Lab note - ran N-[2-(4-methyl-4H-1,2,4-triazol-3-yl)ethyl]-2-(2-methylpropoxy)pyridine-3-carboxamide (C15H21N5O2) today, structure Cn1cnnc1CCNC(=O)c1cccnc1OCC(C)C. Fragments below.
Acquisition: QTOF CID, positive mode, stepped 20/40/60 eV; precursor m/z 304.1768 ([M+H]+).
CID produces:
SHORT [0-5%] at m/z 109.0400 165.1025 166.1342 178.0869.
MEDIUM [5-30%] at m/z 94.0292 98.0717 127.0983 304.1771.
TALL [30-100%] at m/z 110.0717 122.0242 248.1146.
